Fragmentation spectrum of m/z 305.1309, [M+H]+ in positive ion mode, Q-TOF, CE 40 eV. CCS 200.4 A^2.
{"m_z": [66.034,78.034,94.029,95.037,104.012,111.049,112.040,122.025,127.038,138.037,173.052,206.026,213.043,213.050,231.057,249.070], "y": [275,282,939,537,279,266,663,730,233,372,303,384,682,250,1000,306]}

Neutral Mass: 304.1223
Precursor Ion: C16H18FN2O3+
Fragments: 249.070 C12H10FN2O3+; 231.057 C12H8FN2O2+; 138.037 C7H5FNO+; 95.037 C5H5NO+; 94.029 C5H4NO+
Formula: C16H17FN2O3
Groups: amide; benzene ring; pyridine; aryl fluoride
Smiles: CC(C)(C)Oc1cc(F)ccc1NC(=O)c1cc[nH]c(=O)c1
Name: N-[2-(tert-butoxy)-4-fluorophenyl]-2-oxo-1,2-dihydropyridine-4-carboxamide
